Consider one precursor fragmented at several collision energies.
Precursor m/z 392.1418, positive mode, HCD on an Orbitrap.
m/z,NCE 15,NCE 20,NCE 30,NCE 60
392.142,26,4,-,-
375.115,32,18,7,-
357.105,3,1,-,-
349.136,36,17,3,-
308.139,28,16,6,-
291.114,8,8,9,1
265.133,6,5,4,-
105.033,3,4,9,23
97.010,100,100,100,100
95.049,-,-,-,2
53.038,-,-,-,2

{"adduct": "[M+H]+", "fragments": "375.115 C22H19N2O2S+, 308.139 C18H18N3O2+, 105.033 C7H5O+, 97.010 C5H5S+", "formula": "C22H21N3O2S", "smiles": "O=C(NCc1cccs1)Nc1ccc2c(c1)N(C(=O)c1ccccc1)CCC2"}
